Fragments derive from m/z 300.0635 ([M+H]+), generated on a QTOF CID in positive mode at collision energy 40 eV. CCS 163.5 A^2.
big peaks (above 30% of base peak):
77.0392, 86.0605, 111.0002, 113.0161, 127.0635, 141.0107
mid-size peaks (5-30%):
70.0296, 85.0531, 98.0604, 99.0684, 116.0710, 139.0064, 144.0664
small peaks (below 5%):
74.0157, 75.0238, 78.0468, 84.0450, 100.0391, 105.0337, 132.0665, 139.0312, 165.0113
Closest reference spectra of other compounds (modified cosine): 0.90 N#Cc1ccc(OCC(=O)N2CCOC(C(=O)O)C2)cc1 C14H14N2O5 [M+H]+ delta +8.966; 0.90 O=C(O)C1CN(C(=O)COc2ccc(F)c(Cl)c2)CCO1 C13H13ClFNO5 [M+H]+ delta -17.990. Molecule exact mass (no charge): 299.0561. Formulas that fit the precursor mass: C13H14ClNO5 (+0.6 ppm), C10H5F4N7 (+6.6 ppm), C9H15ClF5NS (+9.5 ppm); 53 CHNOPSFCl formulas within 10 ppm. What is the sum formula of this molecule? C13H14ClNO5. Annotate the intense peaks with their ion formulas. 141.0107 C7H6ClO+, 113.0161 C6H6Cl+, 111.0002 C6H4Cl+. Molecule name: 4-[2-(2-chlorophenoxy)acetyl]morpholine-3-carboxylic acid. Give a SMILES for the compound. O=C(O)C1COCCN1C(=O)COc1ccccc1Cl.
